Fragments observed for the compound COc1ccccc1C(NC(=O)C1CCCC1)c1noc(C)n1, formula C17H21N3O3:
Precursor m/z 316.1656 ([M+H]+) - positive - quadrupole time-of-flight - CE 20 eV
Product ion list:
107.0503	32	C7H7O+
112.0501	3	C4H6N3O+
136.0730	3
136.0767	2	C8H10NO+
161.0730	7
203.0822	100	C11H11N2O2+
